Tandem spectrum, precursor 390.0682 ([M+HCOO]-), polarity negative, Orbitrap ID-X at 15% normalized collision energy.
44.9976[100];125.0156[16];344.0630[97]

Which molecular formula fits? C17H16ClN3OS. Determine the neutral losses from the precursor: CH2O2 (formic acid from the adduct) to 344.0630. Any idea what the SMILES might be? Cn1nc(-c2cccs2)cc1CNC(=O)Cc1ccccc1Cl.
